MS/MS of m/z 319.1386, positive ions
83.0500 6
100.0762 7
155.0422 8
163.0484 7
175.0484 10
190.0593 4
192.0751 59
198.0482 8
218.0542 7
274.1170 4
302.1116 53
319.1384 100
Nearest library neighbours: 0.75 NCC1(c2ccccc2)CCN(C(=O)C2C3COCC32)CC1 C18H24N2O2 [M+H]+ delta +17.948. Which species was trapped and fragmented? [M+H]+. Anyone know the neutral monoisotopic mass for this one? 318.1304. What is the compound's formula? C13H17F3N4O2. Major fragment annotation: 302.1116 C13H15F3N3O2+, 192.0751 C7H9F3N3+, 175.0484 C7H6F3N2+. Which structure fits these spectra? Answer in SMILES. C1CC(CN)OC1C(=O)N1CCc2[nH]nc(C(F)(F)F)c2C1. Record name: 1-[(2R,5S)-5-[3-(trifluoromethyl)-1H,4H,5H,6H,7H-pyrazolo[4,3-c]pyridine-5-carbonyl]oxolan-2-yl]methanamine. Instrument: Bruker timsTOF Pro 2. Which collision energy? 20/40/60 eV combined. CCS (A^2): 173.3.
